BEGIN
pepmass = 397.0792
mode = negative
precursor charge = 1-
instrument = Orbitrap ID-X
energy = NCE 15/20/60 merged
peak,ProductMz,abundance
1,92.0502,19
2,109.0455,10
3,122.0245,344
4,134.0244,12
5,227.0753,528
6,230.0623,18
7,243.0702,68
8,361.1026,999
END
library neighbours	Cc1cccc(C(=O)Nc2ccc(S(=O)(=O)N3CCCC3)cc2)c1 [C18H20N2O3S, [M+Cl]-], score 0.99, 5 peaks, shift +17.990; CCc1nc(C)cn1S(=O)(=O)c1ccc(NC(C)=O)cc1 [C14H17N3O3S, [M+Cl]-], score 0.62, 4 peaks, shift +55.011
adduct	[M+Cl]-
neutral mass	362.1100
candidate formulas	C18H19FN2O3S (-0.7 ppm), C9H21F2N6O3PS (-1.0 ppm), C13H20ClFN6OS (+1.7 ppm), C12H19ClN6O5 (-2.1 ppm), C19H20FO4P (+4.1 ppm); 57 CHNOPSFCl formulas within 5 ppm
formula	C18H19FN2O3S
fragments	361.1026 C18H18FN2O3S-
groups	amide, sulfonamide, benzene ring, pyrrolidine, aryl fluoride
smiles	Cc1cc(C(=O)Nc2ccc(S(=O)(=O)N3CCCC3)cc2)ccc1F
